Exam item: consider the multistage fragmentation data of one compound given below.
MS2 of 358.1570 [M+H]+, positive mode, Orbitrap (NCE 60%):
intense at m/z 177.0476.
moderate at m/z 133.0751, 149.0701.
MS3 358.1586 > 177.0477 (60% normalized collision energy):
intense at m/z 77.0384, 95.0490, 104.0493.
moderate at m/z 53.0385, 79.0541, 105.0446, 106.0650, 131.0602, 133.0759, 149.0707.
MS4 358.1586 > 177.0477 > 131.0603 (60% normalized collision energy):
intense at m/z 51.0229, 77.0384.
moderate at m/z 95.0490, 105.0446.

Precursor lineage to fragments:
C19H24N3O2S+ -(C10H15NO2)-> C9H9N2S+ -(CH2S)-> C8H7N2+
What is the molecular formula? C19H23N3O2S. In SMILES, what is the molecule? Cc1cc(C(=O)CSc2nc(C)cc(C)c2C#N)c(C)n1CCOC.
